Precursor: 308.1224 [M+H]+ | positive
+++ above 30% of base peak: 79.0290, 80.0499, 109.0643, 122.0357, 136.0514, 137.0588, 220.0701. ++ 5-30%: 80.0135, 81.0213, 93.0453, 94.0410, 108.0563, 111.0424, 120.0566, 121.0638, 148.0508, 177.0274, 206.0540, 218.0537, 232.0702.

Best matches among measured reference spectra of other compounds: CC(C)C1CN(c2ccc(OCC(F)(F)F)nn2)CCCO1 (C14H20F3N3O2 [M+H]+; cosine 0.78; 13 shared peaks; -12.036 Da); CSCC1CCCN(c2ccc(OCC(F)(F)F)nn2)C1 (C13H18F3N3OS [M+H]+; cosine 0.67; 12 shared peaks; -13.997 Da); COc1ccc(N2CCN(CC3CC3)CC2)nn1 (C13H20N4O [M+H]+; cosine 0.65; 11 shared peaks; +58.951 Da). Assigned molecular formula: C12H16F3N3O3. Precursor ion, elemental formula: C12H17F3N3O3+. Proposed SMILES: COCC1CN(c2ccc(OCC(F)(F)F)nn2)CCO1. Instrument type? Bruker timsTOF Pro 2. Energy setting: 60 eV. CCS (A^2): 162.9.
